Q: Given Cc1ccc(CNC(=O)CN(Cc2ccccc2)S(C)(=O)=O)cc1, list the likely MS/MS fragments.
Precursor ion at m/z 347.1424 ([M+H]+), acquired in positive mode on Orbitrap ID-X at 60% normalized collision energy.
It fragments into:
         M/Z    abundance   annotation
======================================
      91.054          100        C7H7+
     105.070           41        C8H9+
     115.054            3
     117.070            8
     165.070            2
     180.093            3
